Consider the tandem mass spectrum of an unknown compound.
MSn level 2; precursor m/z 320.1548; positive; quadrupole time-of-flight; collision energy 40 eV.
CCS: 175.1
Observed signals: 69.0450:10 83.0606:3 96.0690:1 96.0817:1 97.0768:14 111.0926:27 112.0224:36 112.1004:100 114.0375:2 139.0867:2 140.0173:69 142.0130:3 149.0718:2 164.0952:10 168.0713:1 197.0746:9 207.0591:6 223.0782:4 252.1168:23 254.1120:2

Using [M+H]+, the arithmetic 320.1548 - 1.0073 gives 319.1475 Da for M.
10 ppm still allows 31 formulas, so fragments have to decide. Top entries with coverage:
C13H26N3O2PS -2.5 ppm, 97%
C15H21N5OS +2.6 ppm, 99%
C13H23FN3O3P +4.4 ppm, 98%
Scoring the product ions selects C15H21N5OS (mass error +2.6 ppm, RDBE 8).
Which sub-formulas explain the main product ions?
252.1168 C12H18N3OS+, loss of C3H4N2
140.0173 C6H6NOS+, loss of C9H16N4
112.1004 C6H12N2+, loss of C9H10N3OS
112.0224 C5H6NS+, loss of C10H16N4O
111.0926 C6H11N2+, loss of C9H11N3OS
Fragment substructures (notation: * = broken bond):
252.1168 *C1CN(C(=O)c2cnc(CC)s2)CCN1CC
140.0173 *C(=O)c1cnc(CC)s1
112.1004 *C1CN(*)CCN1CC
112.0224 *c1cnc(CC)s1
Assigned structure CCc1ncc(C(=O)N2CCN(CC)C(c3ncc[nH]3)C2)s1; molecular formula C15H21N5OS.
